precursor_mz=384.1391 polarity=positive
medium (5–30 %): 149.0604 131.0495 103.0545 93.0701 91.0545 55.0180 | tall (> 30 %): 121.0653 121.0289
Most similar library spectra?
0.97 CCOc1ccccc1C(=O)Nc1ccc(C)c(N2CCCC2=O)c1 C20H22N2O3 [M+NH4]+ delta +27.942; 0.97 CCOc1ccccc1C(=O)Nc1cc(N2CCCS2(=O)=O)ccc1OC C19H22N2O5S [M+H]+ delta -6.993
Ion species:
[M+H]+
Predicted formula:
C20H21N3O3S
Assign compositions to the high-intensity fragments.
149.0604 C9H9O2+, 131.0495 C9H7O+, 121.0653 C8H9O+, 121.0289 C7H5O2+, 103.0545 C8H7+, 93.0701 C7H9+, 91.0545 C7H7+, 55.0180 C3H3O+
What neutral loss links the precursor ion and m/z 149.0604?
C11H13N3OS
Predicted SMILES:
CCOc1ccccc1C(=O)N1CCC(c2nnc(-c3ccsc3)o2)CC1
MS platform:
Orbitrap ID-X
CE:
60% (normalized)
